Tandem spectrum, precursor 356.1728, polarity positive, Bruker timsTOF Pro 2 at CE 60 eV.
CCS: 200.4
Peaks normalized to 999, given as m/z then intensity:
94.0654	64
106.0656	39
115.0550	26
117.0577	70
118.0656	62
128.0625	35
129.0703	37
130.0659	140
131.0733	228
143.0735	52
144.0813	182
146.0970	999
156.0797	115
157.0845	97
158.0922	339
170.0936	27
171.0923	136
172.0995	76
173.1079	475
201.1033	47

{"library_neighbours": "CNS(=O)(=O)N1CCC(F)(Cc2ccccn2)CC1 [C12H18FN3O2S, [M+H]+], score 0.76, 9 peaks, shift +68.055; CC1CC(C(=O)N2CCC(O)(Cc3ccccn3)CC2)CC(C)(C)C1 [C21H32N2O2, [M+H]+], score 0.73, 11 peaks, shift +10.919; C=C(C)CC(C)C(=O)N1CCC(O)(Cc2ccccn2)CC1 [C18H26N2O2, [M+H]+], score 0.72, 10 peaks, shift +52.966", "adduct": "[M+H]+", "formula": "C18H21N5O3", "fragments": "173.1079 C11H13N2+; 146.0970 C10H12N+; 131.0733 C9H9N+", "groups": "amide; alcohol; pyridine", "smiles": "Cc1ccc(C2=CCN(C(=O)c3cn(C4COCC4O)nn3)CC2)cn1"}
